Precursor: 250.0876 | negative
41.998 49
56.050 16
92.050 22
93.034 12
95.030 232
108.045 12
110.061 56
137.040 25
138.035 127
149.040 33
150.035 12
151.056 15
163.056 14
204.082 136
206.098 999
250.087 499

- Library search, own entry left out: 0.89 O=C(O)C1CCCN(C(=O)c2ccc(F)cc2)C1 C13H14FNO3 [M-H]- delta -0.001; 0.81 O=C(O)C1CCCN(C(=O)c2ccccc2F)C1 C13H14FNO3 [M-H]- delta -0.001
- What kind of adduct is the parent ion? [M-H]-
- Formula: C13H14FNO3
- Annotated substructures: carboxylic acid, amide, benzene ring, piperidine, aryl fluoride
- Structure, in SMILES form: O=C(O)C1CCN(C(=O)c2ccc(F)cc2)CC1
- Which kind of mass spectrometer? Orbitrap ID-X
- Which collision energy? NCE 30
